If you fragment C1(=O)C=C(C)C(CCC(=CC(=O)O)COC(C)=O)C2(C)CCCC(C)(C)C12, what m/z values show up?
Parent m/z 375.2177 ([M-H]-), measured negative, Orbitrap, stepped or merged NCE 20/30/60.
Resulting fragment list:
59.014:100 71.050:23 95.050:52 101.061:20 113.061:78 115.040:11 157.051:29 189.128:38 205.159:63 217.159:12 219.175:16 289.216:32 313.216:8 315.195:9 331.226:19 375.215:63
